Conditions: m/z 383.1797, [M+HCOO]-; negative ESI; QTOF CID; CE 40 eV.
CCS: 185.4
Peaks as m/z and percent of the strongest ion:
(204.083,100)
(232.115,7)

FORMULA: C18H24F2N2O2
NAME: 3-{[1-(2,4-difluorophenyl)cyclopentyl]formamido}-N-(propan-2-yl)propanamide
SMILES: CC(C)NC(=O)CCNC(=O)C1(c2ccc(F)cc2F)CCCC1
